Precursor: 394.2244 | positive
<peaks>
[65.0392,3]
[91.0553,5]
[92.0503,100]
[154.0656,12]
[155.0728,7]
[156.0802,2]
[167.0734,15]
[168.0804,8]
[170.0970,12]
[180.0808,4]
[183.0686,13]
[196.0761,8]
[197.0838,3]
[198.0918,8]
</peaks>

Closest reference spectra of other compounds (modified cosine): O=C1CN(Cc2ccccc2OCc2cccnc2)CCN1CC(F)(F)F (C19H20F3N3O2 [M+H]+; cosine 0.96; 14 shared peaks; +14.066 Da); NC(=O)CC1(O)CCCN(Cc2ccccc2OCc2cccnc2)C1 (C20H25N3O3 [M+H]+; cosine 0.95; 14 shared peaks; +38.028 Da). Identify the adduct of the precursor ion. [M+H]+. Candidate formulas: C22H27N5O2 (+1.6 ppm), C19H33F2NO3S (+5.6 ppm), C13H30F3N5O5 (-7.1 ppm); 45 CHNOPSFCl formulas within 10 ppm. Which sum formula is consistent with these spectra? C22H27N5O2. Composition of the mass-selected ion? C22H28N5O2+. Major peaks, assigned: 167.0734 C12H9N+; 154.0656 C11H8N+; 92.0503 C6H6N+. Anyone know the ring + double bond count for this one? 12. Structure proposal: CN(C)c1noc(C2CCCN(Cc3ccccc3OCc3cccnc3)C2)n1. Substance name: N,N-dimethyl-5-[1-({2-[(pyridin-3-yl)methoxy]phenyl}methyl)piperidin-3-yl]-1,2,4-oxadiazol-3-amine. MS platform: Bruker timsTOF Pro 2. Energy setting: 60 eV. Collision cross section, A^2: 196.2.
